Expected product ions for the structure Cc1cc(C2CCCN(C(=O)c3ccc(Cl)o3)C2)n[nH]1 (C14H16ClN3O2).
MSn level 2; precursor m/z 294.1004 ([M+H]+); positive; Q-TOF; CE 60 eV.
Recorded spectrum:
strong (>30%): 95.0615 [C5H7N2+] 128.9745 [C5H2ClO2+]
medium (5-30%): 72.9853 [C3H2Cl+] 100.9797 [C4H2ClO+]
weak (<5%): 83.0613 [C4H7N2+] 93.0585 [C6H7N+] 94.0660 [C6H8N+] 106.0662 [C7H8N+] 109.0770 [C6H9N2+] 121.0770 133.0769 [C8H9N2+] 135.0924 [C8H11N2+] 147.0924 [C9H11N2+]
